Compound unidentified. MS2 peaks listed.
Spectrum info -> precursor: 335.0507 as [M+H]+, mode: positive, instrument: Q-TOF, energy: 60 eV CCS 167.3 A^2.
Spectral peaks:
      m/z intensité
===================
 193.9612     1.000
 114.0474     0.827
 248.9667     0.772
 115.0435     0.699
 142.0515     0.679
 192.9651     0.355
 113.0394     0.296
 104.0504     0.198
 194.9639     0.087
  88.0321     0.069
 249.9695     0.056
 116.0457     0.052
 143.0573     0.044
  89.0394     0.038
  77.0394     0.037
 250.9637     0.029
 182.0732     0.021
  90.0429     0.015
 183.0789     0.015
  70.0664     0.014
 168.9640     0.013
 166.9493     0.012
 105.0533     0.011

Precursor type [M+H]+; M(neutral) = 335.0507 - 1.0073 = 334.0434 Da.
The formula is C14H15BrN4O (+1.5 ppm, RDBE 9).
Diagnostic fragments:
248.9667 C10H6BrN2O+, loss of C4H10N2
77.0394 C6H5+, loss of C8H11BrN4O; phenyl
The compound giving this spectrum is (3S)-1-(4-bromo-3-phenyl-1H-pyrazole-5-carbonyl)pyrrolidin-3-amine, C14H15BrN4O, SMILES NC1CCN(C(=O)c2[nH]nc(-c3ccccc3)c2Br)C1.
